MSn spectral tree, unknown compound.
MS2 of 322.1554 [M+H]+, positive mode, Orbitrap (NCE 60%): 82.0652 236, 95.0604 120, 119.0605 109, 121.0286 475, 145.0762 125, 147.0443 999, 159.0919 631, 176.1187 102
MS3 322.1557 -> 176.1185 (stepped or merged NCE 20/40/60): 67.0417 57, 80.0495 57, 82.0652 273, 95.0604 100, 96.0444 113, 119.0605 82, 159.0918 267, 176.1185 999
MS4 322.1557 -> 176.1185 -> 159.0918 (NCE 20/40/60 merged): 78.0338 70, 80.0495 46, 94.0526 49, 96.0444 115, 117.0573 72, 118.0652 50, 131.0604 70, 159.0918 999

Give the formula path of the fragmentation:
C19H20N3O2+ -(C9H6O2)-> C10H14N3+ -(H3N)-> C10H11N2+
What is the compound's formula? C19H19N3O2
Which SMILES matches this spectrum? O=C(C=CN1CC2CC1CN2c1ccccn1)c1ccccc1O
What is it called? 1-(2-hydroxyphenyl)-3-[5-(pyridin-2-yl)-2,5-diazabicyclo[2.2.1]heptan-2-yl]prop-2-en-1-one
